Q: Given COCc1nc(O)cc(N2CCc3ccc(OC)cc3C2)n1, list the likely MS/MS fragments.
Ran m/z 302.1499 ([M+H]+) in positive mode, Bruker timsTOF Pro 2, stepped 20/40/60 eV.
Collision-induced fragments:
abundant: [162.092 [C10H12NO+]; 302.151 [C16H20N3O3+]]
less abundant: [135.081 [C9H11O+]; 147.068 [C9H9NO+]; 168.077 [C7H10N3O2+]; 270.125 [C15H16N3O2+]]
low abundance: [68.014; 91.055 [C7H7+]; 115.055 [C9H7+]; 118.066 [C8H8N+]; 119.073 [C8H9N+]; 144.058 [C8H6N3+]; 145.065 [C10H9O+]; 147.082 [C10H11O+]; 160.077 [C10H10NO+]; 186.092]
